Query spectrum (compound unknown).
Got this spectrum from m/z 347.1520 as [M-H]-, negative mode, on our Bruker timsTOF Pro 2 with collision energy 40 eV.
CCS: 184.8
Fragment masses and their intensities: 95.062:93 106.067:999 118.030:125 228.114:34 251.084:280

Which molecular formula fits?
C20H20N4O2
Output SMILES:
Cc1cccc(NC(=O)c2ccccc2NC(=O)c2cc(C)nn2C)c1
Library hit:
1,3-dimethyl-N-{2-[(3-methylphenyl)carbamoyl]phenyl}-1H-pyrazole-5-carboxamide
